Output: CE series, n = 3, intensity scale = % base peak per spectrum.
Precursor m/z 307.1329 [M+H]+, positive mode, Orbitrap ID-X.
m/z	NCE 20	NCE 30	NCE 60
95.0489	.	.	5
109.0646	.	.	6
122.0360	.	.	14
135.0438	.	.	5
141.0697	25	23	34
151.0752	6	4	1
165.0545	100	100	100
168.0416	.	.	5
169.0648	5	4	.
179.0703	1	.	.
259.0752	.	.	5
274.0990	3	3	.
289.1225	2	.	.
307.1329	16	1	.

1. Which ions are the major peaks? 165.0545 C9H9O3+, 141.0697 C11H9+, 122.0360 C7H6O2+
2. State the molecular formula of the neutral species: C20H18O3
3. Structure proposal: COc1ccc(C(=O)Cc2ccc3ccccc3c2)c(OC)c1
